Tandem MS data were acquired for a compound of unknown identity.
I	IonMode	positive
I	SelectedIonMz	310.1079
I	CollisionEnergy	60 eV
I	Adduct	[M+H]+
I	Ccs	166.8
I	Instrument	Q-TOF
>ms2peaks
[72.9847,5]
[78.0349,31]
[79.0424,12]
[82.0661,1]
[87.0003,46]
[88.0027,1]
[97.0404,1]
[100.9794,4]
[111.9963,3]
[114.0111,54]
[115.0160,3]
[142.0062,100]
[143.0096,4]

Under [M+H]+, neutral M equals 310.1079 - 1.0073 = 309.1006 Da.
Got 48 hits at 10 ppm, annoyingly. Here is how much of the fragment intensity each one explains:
C11H15N7O2S -0.6 ppm, 100%
C10H19N3O6S +3.8 ppm, 100%
C13H16ClN5O2 +4.4 ppm, 100%
Coverage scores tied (C13H16ClN5O2, C11H15N7O2S); formula set to C13H16ClN5O2 (+4.4 ppm, RDBE 8).
Can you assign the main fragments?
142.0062 C6H5ClNO+, loss of C7H12N4O
114.0111 C5H5ClN+, loss of C8H12N4O2
111.9963 C5H3ClN+, loss of C8H14N4O2
79.0424 C5H5N+, loss of C8H12ClN4O2
78.0349 C5H4N+, loss of C8H13ClN4O2
Substructures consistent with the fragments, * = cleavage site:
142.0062 *C(=O)c1cc(Cl)cn1C
114.0111 *c1cc(Cl)cn1C
111.9963 *c1cc(Cl)cn1C
79.0424 *c1cc(*)n(C)c1
The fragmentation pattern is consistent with Cn1cc(Cl)cc1C(=O)N1CCC(O)(Cn2ccnn2)C1, formula C13H16ClN5O2.
The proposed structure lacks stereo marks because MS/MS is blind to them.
